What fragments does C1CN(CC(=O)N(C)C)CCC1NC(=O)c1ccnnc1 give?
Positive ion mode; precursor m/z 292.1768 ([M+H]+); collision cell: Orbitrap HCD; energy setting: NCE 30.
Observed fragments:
- intense [above 30% of base peak]: 176.0820 [C9H10N3O+] 219.1243 [C11H15N4O+]
- moderate [5-30%]: 148.0870 [C8H10N3+] 167.1180 [C9H15N2O+]
- faint [below 5%]: 44.0495 [C2H6N+] 292.1774 [C14H22N5O2+]
